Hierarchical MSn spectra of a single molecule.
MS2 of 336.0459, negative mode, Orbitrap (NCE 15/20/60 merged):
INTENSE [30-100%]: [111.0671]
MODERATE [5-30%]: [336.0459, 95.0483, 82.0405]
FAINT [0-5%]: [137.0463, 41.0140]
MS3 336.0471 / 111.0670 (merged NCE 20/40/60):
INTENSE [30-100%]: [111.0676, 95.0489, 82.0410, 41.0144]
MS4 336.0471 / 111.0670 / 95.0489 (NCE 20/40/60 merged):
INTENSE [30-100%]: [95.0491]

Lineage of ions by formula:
C13H15BrN5O-, minus C9H8BrNO gives C4H7N4-, minus H2N gives C4H5N3-
- PRECURSOR_TYPE: [M-H]-
- Suggest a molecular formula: C13H16BrN5O
- Report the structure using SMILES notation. Cc1nc(CNC(=O)NC(C)c2ccc(Br)cc2)n[nH]1
